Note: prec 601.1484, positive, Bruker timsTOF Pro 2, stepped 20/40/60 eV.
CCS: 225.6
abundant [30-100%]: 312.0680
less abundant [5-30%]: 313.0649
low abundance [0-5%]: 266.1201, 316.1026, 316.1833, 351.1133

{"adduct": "[2M+Na]+", "neutral_mass": "289.0784", "formula": "C12H16FNO4S", "precursor_ion": "C24H32F2N2NaO8S2+"}
